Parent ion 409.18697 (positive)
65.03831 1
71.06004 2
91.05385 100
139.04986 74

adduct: [M+H]+
candidate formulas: C22H24N4O4 (-0.2 ppm), C12H30F2N6O3S2 (+2.0 ppm), C16H33N4O2PS2 (+3.5 ppm), C22H27ClF2N2O (+4.2 ppm), C17H32F4O2S2 (+4.2 ppm); 62 CHNOPSFCl formulas within 5 ppm
formula: C22H24N4O4
diagnostic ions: 91.05385 = benzyl/tropylium
smiles: COc1nn(C)cc1C(=O)NCC(=O)NCc1ccc(OCc2ccccc2)cc1
instrument: Orbitrap ID-X
collision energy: NCE 60%
